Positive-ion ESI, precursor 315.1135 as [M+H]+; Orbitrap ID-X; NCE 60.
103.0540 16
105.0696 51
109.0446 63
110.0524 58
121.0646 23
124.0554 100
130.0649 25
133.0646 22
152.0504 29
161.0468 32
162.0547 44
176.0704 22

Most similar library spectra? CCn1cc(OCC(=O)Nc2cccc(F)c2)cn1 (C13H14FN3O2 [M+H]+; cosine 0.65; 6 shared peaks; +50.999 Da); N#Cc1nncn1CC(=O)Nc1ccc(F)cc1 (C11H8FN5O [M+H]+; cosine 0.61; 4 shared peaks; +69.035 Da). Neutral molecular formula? C17H15FN2O3. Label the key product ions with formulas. 124.0554 C7H7FN+, 109.0446 C7H6F+, 105.0696 C8H9+. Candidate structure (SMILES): O=C(COc1cccc2c1CCNC2=O)Nc1ccc(F)cc1.
